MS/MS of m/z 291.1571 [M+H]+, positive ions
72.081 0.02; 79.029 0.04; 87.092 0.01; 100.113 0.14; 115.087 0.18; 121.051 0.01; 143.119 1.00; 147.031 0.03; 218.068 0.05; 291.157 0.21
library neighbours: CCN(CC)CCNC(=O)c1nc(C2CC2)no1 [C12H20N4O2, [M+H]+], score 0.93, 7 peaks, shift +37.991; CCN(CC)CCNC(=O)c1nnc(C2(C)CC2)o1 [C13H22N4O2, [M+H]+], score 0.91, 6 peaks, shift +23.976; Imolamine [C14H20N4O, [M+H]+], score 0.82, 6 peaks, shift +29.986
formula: C13H18N6O2
precursor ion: C13H19N6O2+
fragments: 143.119 C7H15N2O+, 115.087 C5H11N2O+, 100.113 C6H14N+
smiles: c1(-c2cnccn2)noc(C(=O)NCCN(CC)CC)n1
instrument: Bruker timsTOF Pro 2
collision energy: 20/40/60 eV combined
ccs: 172.8
